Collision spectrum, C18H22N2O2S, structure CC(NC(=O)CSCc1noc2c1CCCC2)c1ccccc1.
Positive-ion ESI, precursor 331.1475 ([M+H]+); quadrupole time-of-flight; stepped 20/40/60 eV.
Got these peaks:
m/e       int       Annotation
=============================
77.040    11        C6H5+
79.055    9         C6H7+
103.055   10        C8H7+
105.071   100       C8H9+
182.064   27        C9H12NOS+
210.059   85        C10H12NO2S+
227.086   43
331.149   8         C18H23N2O2S+
Ion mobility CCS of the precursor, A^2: 184.1
